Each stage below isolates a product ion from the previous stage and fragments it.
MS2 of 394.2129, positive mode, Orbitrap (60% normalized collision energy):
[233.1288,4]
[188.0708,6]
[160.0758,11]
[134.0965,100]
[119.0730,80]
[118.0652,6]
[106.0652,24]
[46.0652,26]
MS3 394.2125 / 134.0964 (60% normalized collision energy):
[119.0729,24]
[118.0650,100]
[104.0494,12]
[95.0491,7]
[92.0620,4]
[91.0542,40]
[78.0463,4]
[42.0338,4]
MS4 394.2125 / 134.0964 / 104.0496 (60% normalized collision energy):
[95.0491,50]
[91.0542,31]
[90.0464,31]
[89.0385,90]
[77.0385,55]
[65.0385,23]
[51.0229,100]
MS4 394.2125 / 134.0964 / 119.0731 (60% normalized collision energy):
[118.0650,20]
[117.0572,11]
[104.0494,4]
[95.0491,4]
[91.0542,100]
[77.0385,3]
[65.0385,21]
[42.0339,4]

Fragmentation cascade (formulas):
C23H28N3O3+, minus C14H16N2O3 gives C9H12N+, minus C2H6 gives C7H6N+
C23H28N3O3+, minus C14H16N2O3 gives C9H12N+, minus CH3 gives C8H9N+
{"adduct": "[M+H]+", "formula": "C23H27N3O3", "smiles": "CCc1ccccc1N1CC(C(=O)Nc2ccc(CC(=O)N(C)C)cc2)CC1=O", "name": "N-{4-[(dimethylcarbamoyl)methyl]phenyl}-1-(2-ethylphenyl)-5-oxopyrrolidine-3-carboxamide"}
